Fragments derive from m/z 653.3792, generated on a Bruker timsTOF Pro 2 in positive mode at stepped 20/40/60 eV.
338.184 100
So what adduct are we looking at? [2M+Na]+
Enter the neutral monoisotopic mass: 315.1947
What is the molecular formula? C18H25N3O2
